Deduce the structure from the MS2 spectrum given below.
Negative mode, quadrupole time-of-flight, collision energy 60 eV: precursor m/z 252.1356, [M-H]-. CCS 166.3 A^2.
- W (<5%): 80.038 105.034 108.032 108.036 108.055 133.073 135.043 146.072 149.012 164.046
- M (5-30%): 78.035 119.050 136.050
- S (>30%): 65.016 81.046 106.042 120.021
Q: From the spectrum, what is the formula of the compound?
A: C12H19N3O3
Q: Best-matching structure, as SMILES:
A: n1[nH]c(C(=O)NC(C(=O)OC)C(C)(C)C)cc1C
